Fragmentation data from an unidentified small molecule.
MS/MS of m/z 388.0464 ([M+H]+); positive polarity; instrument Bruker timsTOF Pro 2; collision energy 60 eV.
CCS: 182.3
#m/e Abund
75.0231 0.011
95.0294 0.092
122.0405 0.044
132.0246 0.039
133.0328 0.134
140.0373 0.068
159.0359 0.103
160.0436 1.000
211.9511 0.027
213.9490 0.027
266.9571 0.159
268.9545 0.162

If [M+H]+ is correct, the neutral compound is 388.0464 - 1.0073 = 387.0391 Da.
Allowing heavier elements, C18H15BrFN3O fits at +2.3 ppm (RDBE 12).
How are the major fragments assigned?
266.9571 C10H5BrFN2O+, loss of C8H11N
160.0436 C9H5FN2+, loss of C9H11BrNO
159.0359 C9H4FN2+, loss of C9H12BrNO
140.0373 C9H4N2+, loss of C9H12BrFNO
95.0294 C6H4F+, loss of C12H12BrN3O
Suggested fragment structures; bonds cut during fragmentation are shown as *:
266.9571 *C(=O)c1nn(-c2ccccc2F)cc1Br
160.0436 *c1cn(-c2ccccc2F)nc1*
159.0359 *c1cn(-c2ccccc2F)nc1*
95.0294 *c1ccccc1F
The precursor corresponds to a C18H15BrFN3O species with structure Cc1ccc(NC(=O)c2nn(-c3ccccc3F)cc2Br)c(C)c1.
